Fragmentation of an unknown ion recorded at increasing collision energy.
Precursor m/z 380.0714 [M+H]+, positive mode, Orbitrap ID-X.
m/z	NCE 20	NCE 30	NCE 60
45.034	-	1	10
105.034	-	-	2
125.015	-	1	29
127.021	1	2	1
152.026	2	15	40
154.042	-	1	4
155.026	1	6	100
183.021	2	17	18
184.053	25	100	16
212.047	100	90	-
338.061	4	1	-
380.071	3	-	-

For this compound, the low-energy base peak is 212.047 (C10H11ClNO2+) and the high-energy base peak is 155.026 (C8H8ClO+).
{"formula": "C18H18ClNO4S", "smiles": "COC(=O)C(c1ccccc1Cl)N1CCc2sc(OC(C)=O)cc2C1", "name": "vicagrel"}
